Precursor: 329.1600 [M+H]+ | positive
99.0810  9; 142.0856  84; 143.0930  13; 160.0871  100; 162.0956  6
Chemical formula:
C17H20N4O3
Fragment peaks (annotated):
160.0871 C9H10N3+, 142.0856 C7H12NO2+, 99.0810 C6H11O+
Deduced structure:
COC(=O)NC1(C(=O)Nc2ccc(-c3cc[nH]n3)cc2)CCCC1
Instrument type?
Bruker timsTOF Pro 2
Which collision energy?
20 eV
Collision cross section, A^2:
190.9
